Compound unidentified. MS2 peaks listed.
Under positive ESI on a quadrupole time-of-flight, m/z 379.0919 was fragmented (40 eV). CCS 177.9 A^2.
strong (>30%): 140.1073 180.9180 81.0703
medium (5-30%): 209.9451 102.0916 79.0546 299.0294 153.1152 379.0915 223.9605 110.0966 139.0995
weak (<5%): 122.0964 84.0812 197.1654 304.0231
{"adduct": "[M+H]+", "fragments": "299.0294 C9H16ClN2O3S2+, 209.9451 C5H5ClNO2S2+, 180.9180 C4H2ClO2S2+, 153.1152 C9H15NO+, 140.1073 C8H14NO+, 102.0916 C5H12NO+, 81.0703 C6H9+, 79.0546 C6H7+", "formula": "C15H23ClN2O3S2", "groups": "tertiary amine, sulfonamide, morpholine, thiophene, aryl chloride", "smiles": "CN(C)CC1COC2(CCCC2)CN1S(=O)(=O)c1sccc1Cl"}
